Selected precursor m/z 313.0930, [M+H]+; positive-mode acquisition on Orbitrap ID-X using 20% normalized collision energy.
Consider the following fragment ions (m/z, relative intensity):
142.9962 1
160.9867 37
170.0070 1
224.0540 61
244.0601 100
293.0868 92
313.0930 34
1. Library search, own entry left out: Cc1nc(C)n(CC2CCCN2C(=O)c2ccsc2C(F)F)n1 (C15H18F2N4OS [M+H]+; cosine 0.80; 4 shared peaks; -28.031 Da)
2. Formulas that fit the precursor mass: C13H14F2N4OS (+0.3 ppm), C15H20O3S2 (+1.1 ppm), C11H16F3N2O3P (+2.1 ppm), C9H13N8O3P (+2.9 ppm); 29 CHNOPSFCl formulas within 5 ppm
3. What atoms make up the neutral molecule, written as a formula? C13H14F2N4OS
4. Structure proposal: O=C(c1ccsc1C(F)F)N1CCCC(n2cncn2)C1
